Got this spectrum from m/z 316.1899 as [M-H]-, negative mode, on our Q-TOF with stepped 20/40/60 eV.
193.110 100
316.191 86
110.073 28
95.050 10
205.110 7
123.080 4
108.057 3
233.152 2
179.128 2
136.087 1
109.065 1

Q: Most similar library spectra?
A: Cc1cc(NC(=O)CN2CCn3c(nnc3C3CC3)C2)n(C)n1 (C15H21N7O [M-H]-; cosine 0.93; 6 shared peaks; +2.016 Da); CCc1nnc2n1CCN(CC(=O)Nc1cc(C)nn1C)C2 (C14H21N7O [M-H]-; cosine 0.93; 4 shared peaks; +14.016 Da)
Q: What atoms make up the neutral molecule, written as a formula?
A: C15H23N7O
Q: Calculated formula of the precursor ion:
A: C15H22N7O-
Q: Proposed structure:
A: Cc1cc(NC(=O)CN2CCn3c(nnc3C(C)C)C2)n(C)n1
